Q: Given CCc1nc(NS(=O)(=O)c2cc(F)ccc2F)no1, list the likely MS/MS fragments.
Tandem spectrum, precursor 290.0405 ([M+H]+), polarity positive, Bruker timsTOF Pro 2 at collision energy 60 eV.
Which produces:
#Mass|intensity|Annotation
63.0234|74|
93.0147|38|
101.0210|210|
113.0207|999|C6H3F2+
114.0292|54|
132.9925|155|
141.0267|76|
160.9871|110|C6H3F2OS+
CCS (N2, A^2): 155.1
